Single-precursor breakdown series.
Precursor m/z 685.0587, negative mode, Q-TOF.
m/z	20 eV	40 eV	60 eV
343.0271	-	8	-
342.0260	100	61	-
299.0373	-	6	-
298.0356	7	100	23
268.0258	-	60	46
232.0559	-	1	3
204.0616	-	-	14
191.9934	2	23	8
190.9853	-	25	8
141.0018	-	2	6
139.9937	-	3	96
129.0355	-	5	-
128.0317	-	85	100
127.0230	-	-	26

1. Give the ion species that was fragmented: [2M-H]-
2. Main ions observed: 298.0356 C13H10F2NO3S-, 191.9934 C6H4F2NO2S-, 139.9937 C6H4O2S-, 128.0317 C6H4F2N-
3. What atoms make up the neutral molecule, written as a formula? C14H11F2NO5S
4. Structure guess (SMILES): COc1ccc(S(=O)(=O)Nc2ccc(F)c(F)c2)cc1C(=O)O
